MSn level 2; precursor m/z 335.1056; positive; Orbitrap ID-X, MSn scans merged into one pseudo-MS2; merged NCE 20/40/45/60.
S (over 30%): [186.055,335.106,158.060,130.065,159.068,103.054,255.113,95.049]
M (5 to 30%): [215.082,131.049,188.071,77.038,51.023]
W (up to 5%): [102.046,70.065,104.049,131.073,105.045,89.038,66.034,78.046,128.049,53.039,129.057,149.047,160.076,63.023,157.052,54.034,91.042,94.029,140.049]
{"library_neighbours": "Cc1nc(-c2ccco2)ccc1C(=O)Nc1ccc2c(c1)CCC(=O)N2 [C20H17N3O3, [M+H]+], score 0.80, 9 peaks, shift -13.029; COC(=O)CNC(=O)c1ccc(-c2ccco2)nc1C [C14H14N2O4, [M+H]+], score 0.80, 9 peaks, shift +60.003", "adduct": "[M+H]+", "candidate_formulas": "C11H25Cl2N2O3P (+1.0 ppm), C16H18N2O4S (-1.2 ppm), C17H11FN6O (+1.5 ppm), C9H21ClFN4O4P (+3.1 ppm), C15H21F2O2PS (+4.6 ppm); 46 CHNOPSFCl formulas within 5 ppm", "formula": "C16H18N2O4S", "precursor_ion": "C16H19N2O4S+", "smiles": "Cc1nc(-c2ccco2)ccc1C(=O)N1CCC(S(C)(=O)=O)C1"}
